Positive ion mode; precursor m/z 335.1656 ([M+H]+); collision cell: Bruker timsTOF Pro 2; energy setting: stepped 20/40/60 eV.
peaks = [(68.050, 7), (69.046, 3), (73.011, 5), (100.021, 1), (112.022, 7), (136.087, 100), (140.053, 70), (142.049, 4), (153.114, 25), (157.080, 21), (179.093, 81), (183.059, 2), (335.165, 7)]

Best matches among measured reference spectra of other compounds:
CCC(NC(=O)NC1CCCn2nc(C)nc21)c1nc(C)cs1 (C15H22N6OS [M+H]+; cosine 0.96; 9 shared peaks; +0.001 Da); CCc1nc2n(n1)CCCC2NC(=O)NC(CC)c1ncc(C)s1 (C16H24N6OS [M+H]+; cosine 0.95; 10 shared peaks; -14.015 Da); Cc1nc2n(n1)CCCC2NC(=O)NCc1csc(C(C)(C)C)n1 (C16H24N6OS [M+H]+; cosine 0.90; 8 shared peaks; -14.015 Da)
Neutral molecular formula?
C15H22N6OS
Major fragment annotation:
179.093 C8H11N4O+, 157.080 C7H13N2S+, 153.114 C7H13N4+, 140.053 C7H10NS+, 136.087 C7H10N3+
Substructure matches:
urea; thiazole
Suggested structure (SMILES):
CCC(NC(=O)NC1CCCn2nc(C)nc21)c1ncc(C)s1
